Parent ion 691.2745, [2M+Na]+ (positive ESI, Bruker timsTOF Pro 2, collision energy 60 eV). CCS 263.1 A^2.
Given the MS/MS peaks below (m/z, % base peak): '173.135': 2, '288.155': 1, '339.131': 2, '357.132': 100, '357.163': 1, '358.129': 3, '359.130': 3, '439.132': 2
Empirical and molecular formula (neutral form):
C19H18N4O2
Key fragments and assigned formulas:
357.132 C19H18N4NaO2+
Give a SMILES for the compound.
O=C(NCC(=O)N1CCCc2ccccc21)c1ccc2[nH]ncc2c1
